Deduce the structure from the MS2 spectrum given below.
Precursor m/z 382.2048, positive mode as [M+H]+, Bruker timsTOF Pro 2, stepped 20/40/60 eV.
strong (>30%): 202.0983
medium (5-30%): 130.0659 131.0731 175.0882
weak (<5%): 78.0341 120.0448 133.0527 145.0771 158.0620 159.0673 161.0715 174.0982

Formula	C21H24FN5O
Groups	tertiary amine; aniline nitrogen; benzene ring; pyridine; piperazine; pyrazole; aryl fluoride
Smiles	Cc1nn(C)c(Oc2cccnc2)c1CN1CCN(c2ccccc2F)CC1
